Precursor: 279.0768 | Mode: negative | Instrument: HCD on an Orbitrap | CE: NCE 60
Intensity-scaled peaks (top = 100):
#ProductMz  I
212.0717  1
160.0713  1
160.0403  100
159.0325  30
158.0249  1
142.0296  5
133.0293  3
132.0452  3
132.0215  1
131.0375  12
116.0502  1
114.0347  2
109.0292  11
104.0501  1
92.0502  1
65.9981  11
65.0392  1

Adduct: [M-H]-
Formula: C16H12N2O3
Smiles: N#CC(=Cc1ccc(O)c(O)c1)C(=O)Nc1ccccc1
